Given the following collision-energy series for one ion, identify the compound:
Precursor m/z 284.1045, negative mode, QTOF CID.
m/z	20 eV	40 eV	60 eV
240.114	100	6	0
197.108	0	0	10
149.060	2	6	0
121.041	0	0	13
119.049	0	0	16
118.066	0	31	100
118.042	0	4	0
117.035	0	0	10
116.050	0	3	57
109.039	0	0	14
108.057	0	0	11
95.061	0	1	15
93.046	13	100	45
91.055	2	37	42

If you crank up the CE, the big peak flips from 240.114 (C14H14N3O-) to 118.066 (C8H8N-).
ADDUCT: [M-H]-
FRAGMENTS: 240.114 C14H14N3O-; 121.041 C6H5N2O-; 119.049 C8H7O-; 118.066 C8H8N-; 116.050 C8H6N-; 109.039 C5H5N2O-; 108.057 C5H6N3-; 95.061 C5H7N2-
FORMULA: C15H15N3O3
SMILES: C(=O)(O)C(Cc1ccccc1)NC(=O)c1ccnc(C)n1
NAME: (2R)-2-[(2-methylpyrimidin-4-yl)formamido]-3-phenylpropanoic acid
